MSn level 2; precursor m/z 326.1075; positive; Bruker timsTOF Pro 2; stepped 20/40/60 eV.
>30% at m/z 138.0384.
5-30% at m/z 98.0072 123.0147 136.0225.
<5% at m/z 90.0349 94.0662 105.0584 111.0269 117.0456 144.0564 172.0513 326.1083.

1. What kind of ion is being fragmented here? [M+H]+
2. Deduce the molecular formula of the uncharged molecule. C16H15N5OS
3. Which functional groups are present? amide; benzene ring; thiazole
4. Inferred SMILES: O=C(NC(c1nccs1)C1CC1)c1cccc(-n2cncn2)c1
